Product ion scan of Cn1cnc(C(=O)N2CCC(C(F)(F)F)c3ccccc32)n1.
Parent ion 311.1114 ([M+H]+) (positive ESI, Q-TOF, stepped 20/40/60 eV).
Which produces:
83.024=100
110.036=999 "C4H4N3O+"
228.063=45 "C11H9F3NO+"
311.112=533 "C14H14F3N4O+"
